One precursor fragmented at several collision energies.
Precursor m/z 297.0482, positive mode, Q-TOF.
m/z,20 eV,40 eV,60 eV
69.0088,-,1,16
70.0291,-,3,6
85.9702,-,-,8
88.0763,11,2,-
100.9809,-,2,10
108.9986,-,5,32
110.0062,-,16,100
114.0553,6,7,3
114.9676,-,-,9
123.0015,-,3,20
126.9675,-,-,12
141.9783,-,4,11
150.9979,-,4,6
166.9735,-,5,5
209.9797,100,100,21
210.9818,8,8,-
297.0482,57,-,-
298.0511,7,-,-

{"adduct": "[M+H]+", "fragments": "209.9797 C7H4N3OS2+; 88.0763 C4H10NO+; 69.0088 C2HN2O+", "formula": "C11H12N4O2S2", "smiles": "O=C(Nc1nnc(-c2ccsc2)s1)N1CCOCC1"}
